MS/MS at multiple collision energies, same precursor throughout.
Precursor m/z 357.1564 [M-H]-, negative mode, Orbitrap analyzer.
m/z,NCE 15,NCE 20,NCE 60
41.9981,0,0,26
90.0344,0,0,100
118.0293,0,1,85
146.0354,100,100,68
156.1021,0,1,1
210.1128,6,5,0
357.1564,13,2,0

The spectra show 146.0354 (C7H4N3O-) as the strongest signal at low energy, with 90.0344 (C6H4N-) taking its place at high energy.
{"formula": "C18H22N4O4", "smiles": "O=C(O)CCC1CCCN(C(=O)CCn2nnc3ccccc3c2=O)C1"}
